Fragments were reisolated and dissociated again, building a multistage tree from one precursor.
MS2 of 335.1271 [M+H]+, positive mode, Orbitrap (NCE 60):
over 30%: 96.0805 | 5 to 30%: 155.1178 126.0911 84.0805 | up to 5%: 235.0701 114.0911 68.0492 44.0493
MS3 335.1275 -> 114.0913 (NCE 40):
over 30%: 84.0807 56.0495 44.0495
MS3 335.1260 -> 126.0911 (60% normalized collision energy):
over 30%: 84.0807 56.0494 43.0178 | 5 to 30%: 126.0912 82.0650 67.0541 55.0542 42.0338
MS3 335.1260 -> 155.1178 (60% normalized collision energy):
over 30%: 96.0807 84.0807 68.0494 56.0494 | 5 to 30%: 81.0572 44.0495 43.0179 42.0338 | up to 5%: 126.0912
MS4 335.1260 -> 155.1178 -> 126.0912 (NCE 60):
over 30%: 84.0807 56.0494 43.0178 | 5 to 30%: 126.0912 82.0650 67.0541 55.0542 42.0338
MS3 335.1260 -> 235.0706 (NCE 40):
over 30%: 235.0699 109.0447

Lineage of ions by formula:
C16H20ClN4O2+ -(C10H8ClN3O)-> C6H12NO+
C16H20ClN4O2+ -(C9H8ClN3O)-> C7H12NO+
C16H20ClN4O2+ -(C8H5ClN2O)-> C8H15N2O+ -(CH3N)-> C7H12NO+
Q: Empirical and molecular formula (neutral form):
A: C16H19ClN4O2
Q: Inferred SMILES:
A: CC(=O)NC1CCCN(Cc2nc(-c3ccc(Cl)cc3)no2)C1
